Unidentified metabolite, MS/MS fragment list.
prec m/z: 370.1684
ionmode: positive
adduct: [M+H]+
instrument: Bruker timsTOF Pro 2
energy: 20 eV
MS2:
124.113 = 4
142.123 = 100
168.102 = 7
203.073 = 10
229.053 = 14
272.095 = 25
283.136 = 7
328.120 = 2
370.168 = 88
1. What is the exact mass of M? 369.1601
2. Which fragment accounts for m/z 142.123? C8H16NO+
3. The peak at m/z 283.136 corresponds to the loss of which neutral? C3H5NO2
4. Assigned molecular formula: C19H20FN5O2
5. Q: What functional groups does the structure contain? nitrile, urea, benzene ring, morpholine, pyrazole, aryl fluoride
6. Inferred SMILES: c1cc(C#N)cc(F)c1-n1ccc(NC(=O)N2CCOC(C)(C3CC3)C2)n1
7. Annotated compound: N-[1-(4-cyano-2-fluorophenyl)-1H-pyrazol-3-yl]-2-cyclopropyl-2-methylmorpholine-4-carboxamide
